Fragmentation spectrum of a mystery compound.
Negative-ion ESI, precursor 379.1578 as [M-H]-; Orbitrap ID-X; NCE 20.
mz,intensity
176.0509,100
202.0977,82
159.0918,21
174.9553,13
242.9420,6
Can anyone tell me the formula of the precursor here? C21H20FN4O2-. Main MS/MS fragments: 202.0977 C11H12N3O-. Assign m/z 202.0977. C11H12N3O-. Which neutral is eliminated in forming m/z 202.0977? C10H8FNO. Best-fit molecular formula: C21H21FN4O2. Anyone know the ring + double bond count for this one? 13. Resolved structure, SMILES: O=C(NCCc1c[nH]c2ccccc12)NC1CC(=O)N(c2ccc(F)cc2)C1.
